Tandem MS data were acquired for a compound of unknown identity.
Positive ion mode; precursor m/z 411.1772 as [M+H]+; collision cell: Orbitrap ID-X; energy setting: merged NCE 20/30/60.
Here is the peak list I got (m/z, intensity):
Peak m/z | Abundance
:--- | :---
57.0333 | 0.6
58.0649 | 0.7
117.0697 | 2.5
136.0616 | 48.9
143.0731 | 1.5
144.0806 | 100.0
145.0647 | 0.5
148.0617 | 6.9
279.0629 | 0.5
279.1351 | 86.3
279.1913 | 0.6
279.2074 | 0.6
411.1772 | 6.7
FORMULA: C20H22N6O4
NAME: A2AR-agonist-1
SMILES: OCC1OC(n2cnc3c(NCCc4c[nH]c5ccccc45)ncnc32)C(O)C1O
